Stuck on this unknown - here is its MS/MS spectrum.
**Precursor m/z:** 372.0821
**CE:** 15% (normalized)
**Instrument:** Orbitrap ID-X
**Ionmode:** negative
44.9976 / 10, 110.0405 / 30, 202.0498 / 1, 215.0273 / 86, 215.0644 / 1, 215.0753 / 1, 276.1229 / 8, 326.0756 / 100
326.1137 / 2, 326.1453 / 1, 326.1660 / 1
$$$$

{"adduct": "[M+HCOO]-", "precursor_ion": "C18H15FN3O3S-", "neutral_losses": "CH2O2 (formic acid from the adduct) to 326.0756", "formula": "C17H14FN3OS", "smiles": "O=C(NCc1cccnc1-c1cccs1)Nc1ccccc1F"}
